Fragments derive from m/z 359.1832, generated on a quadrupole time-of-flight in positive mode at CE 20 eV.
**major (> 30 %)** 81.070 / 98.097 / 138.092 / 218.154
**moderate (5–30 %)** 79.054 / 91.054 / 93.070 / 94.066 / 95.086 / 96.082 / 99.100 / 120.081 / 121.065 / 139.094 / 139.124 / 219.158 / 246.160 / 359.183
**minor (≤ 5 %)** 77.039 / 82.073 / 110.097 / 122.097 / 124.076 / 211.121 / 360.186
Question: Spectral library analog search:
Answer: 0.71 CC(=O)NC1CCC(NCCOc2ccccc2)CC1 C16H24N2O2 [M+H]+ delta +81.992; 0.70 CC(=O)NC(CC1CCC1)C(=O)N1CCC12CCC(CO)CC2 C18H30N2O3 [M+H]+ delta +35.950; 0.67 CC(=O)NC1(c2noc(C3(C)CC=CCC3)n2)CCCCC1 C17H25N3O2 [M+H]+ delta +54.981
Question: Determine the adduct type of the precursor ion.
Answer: [M+H]+
Question: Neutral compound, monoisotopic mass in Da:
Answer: 358.1753
Question: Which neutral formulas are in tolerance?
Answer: C17H22N6O3 (+1.6 ppm), C15H19FN10 (-5.3 ppm), C15H32Cl2N2O3 (-8.6 ppm); 63 CHNOPSFCl formulas within 10 ppm
Question: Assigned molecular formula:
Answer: C17H22N6O3
Question: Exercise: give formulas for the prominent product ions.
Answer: 218.154 C14H20NO+; 138.092 C8H12NO+; 98.097 C6H12N+; 96.082 C6H10N+; 95.086 C7H11+; 93.070 C7H9+; 81.070 C6H9+; 79.054 C6H7+
Question: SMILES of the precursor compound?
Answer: c1(C(=O)O)cn(C2CCCCC2NC(=O)CCC2(CCC#C)N=N2)nn1
